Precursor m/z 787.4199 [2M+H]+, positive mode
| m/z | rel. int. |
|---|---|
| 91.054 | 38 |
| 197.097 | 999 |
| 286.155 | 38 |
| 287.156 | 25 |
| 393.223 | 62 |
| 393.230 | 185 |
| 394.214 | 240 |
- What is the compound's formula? C23H27N3O3
- Diagnostic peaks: 91.054 = benzyl/tropylium
- Identify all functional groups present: lactam; methoxy; urea; benzene ring; piperidine
- Which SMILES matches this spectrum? COc1ccccc1C(NC(=O)N1CCC2(CC1)CNC(=O)C2)c1ccccc1
- MS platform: Bruker timsTOF Pro 2
- Energy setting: 40 eV
- Collision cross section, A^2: 282.6
